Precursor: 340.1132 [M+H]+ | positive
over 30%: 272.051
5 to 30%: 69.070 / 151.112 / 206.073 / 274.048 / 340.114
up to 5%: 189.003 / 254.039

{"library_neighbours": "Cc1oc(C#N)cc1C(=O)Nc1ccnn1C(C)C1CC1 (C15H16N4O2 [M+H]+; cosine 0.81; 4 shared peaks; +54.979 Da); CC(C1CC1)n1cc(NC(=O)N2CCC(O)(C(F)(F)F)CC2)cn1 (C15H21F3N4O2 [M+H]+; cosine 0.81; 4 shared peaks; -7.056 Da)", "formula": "C15H18FN3O3S", "fragments": "272.051 C10H11FN3O3S+; 254.039 C10H9FN3O2S+; 189.003 C7H6FO3S+; 69.070 C5H9+", "smiles": "COc1cc(S(=O)(=O)Nc2ccnn2C(C)C2CC2)ccc1F", "name": "N-[1-(1-cyclopropylethyl)-1H-pyrazol-5-yl]-4-fluoro-3-methoxybenzene-1-sulfonamide", "instrument": "Bruker timsTOF Pro 2", "collision_energy": "20 eV", "ccs": "177.2"}
